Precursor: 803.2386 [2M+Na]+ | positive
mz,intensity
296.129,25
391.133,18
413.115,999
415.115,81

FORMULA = C19H22N2O5S
PRECURSOR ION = C38H44N4NaO10S2+
INSTRUMENT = Bruker timsTOF Pro 2
COLLISION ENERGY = 40 eV
CCS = 260.2
